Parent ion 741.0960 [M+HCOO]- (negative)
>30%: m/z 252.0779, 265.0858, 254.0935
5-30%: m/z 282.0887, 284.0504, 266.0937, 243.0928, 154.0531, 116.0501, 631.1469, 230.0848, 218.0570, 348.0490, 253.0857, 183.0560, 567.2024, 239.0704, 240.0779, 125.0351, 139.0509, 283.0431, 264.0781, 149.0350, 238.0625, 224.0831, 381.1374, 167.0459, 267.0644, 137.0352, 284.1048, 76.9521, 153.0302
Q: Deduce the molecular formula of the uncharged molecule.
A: C30H28N6O6S4
Q: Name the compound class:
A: Organoheterocyclic compounds / Indoles and derivatives
Q: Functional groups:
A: lactam; alcohol; aniline nitrogen; benzene ring; piperazine; pyrrolidine
Q: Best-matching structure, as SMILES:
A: CN1C(=O)C23CC4(C56CC78SSC(CO)(C(=O)N7C5Nc5ccccc56)N(C)C8=O)c5ccccc5NC4N2C(=O)C1(CO)SS3
Q: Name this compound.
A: Chaetocin
Q: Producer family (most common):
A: Chaetomiaceae
Q: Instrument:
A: Orbitrap ID-X
Q: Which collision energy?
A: NCE 15/20/60 merged
